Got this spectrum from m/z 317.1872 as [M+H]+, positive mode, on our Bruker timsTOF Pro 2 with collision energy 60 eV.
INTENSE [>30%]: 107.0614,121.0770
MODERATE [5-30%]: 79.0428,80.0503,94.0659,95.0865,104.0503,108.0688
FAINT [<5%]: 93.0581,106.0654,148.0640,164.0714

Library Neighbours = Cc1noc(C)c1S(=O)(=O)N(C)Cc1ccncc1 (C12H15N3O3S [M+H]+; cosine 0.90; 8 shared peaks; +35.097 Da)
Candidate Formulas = C13H27F3N2OS (+1.0 ppm), C16H29O4P (-1.3 ppm), C18H24N2O3 (+3.9 ppm), C13H24F4N2O2 (+8.0 ppm); 26 CHNOPSFCl formulas within 10 ppm
Formula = C18H24N2O3
Precursor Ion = C18H25N2O3+
Fragments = 121.0770 C7H9N2+, 108.0688 C6H8N2+, 107.0614 C6H7N2+, 94.0659 C6H8N+, 80.0503 C5H6N+
Smiles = COC(=O)CC(NC(=O)CC1CC2CCC1C2)c1ccncc1
